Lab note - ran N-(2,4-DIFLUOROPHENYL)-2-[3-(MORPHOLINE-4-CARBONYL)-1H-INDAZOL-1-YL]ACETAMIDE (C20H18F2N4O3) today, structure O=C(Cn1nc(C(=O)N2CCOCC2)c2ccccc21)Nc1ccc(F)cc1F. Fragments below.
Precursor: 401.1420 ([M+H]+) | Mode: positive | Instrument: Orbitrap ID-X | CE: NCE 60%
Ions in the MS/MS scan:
>30%: 314.0734, 163.0501, 145.0395, 142.0461, 131.0602. 5-30%: 332.0838, 256.0678, 168.0255, 129.0446, 127.0352. <5%: 185.0345, 128.0305.
